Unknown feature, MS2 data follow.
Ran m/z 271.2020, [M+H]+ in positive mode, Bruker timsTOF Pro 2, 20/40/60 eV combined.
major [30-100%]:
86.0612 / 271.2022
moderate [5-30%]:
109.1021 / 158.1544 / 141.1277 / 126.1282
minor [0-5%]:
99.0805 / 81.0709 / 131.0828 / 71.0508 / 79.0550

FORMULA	C14H26N2O3
NAME	N-(2,2-diethyl-3-methoxycyclobutyl)morpholine-3-carboxamide
SMILES	CCC1(CC)C(NC(=O)C2COCCN2)CC1OC
